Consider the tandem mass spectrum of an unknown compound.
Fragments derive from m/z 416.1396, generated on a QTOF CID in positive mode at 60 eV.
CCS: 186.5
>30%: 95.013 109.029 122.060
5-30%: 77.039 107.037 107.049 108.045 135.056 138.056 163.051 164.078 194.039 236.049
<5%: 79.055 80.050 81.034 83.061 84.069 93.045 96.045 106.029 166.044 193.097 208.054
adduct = [M+H]+
formula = C19H21N5O4S
smiles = Cc1occc1-c1nnc(SCC(=O)N2CCN(C(=O)c3ccco3)CC2)n1C
